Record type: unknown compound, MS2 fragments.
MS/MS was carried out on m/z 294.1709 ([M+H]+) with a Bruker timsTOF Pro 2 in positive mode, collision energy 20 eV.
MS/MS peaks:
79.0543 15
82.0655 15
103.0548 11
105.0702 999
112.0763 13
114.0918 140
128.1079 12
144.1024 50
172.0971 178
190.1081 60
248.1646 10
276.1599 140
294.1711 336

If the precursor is [M+H]+, then M = 294.1709 - 1.0073 = 293.1636 Da.
Formula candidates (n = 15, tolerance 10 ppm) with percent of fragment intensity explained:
C17H19N5 -1.4 ppm, 63%
C16H23NO4 +3.1 ppm, 99%
C14H20FN5O -5.3 ppm, 73%
C16H24ClN3 -7.7 ppm, 63%
C17H24FNS +7.8 ppm, 63%
m/z 172.0971 fits C8H14NO3+ from C16H23NO4 but has no sub-formula in C14H20FN5O.
best_formula=C16H23NO4 ppm_error=+3.1 rdbe=6
MS2 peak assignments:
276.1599 C16H22NO3+, loss of water (H2O)
190.1081 C8H16NO4+, loss of C8H8
172.0971 C8H14NO3+, loss of C8H10O
144.1024 C7H14NO2+, loss of C9H10O2
114.0918 C6H12NO+, loss of C10H12O3
105.0702 C8H9+, loss of C8H15NO4
Explained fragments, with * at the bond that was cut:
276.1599 *CC1CC(OC)CN1C(=O)COCCc1ccccc1
190.1081 *OCC(=O)N1CC(OC)CC1CO
172.0971 *CC(=O)N1CC(OC)CC1CO
114.0918 *CC1CC(OC)CN1*
Confirmed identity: 1-[(2S,4S)-2-(hydroxymethyl)-4-methoxypyrrolidin-1-yl]-2-(2-phenylethoxy)ethan-1-one, C16H23NO4, COC1CC(CO)N(C(=O)COCCc2ccccc2)C1
